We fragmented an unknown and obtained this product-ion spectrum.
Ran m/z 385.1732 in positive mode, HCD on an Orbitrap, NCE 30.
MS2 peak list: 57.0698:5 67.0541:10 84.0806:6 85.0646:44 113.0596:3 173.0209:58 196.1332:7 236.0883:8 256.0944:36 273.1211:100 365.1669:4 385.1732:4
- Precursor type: [M+H]+
- MolecularFormula: C19H23F3N2O3
- Proposed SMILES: FC(F)(F)c1ccccc1C(=O)N1CCC(NC(=O)C2CCOCC2)CC1
